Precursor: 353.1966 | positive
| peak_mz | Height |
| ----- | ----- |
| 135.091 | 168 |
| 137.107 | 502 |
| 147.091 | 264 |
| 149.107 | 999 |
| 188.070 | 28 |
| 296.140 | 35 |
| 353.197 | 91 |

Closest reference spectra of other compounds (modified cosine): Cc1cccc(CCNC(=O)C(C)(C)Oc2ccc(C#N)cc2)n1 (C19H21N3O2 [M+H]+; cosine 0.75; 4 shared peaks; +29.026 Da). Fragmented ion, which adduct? [M+H]+. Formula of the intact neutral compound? C20H24N4O2. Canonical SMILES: Cn1nc2c(c1CNC(=O)c1cccc(C(=O)NC3CC3)c1)CCCC2. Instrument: Orbitrap ID-X. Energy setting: NCE 30%.
